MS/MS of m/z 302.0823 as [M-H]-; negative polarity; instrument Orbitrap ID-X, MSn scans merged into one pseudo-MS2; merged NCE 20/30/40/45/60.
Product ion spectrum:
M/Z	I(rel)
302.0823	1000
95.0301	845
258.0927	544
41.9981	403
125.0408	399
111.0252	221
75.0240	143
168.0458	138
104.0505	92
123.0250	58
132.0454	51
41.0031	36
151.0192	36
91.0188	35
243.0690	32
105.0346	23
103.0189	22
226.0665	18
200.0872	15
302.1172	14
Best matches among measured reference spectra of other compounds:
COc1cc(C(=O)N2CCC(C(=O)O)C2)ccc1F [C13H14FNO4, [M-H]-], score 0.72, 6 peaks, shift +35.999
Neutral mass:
303.0907
Possible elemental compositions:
C7H13F4N7S (+2.1 ppm), C16H14FNO4 (-3.7 ppm), C10H22ClNO5S (-3.8 ppm), C14H13F4NO2 (+4.4 ppm); 28 CHNOPSFCl formulas within 5 ppm
Give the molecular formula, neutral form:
C16H14FNO4
Formula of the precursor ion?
C16H13FNO4-
What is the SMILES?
COc1ccc(F)cc1C(=O)NCc1ccc(C(=O)O)cc1
